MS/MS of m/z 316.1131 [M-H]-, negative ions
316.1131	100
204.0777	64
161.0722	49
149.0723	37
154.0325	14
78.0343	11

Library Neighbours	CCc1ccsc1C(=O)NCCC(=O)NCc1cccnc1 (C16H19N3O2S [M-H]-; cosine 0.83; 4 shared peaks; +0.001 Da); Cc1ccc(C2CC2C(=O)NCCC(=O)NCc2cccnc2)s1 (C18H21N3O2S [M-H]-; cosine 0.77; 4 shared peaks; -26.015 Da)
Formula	C16H19N3O2S
Fragments	204.0777 C10H10N3O2-; 161.0722 C9H9N2O-; 154.0325 C7H8NOS-; 149.0723 C8H9N2O-; 78.0343 C5H4N-
Name	3-[(3-ethylthiophen-2-yl)formamido]-N-[(pyridin-4-yl)methyl]propanamide
Smiles	CCc1ccsc1C(=O)NCCC(=O)NCc1ccncc1
Instrument	Bruker timsTOF Pro 2
Collision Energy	stepped 20/40/60 eV
Ccs	175.6
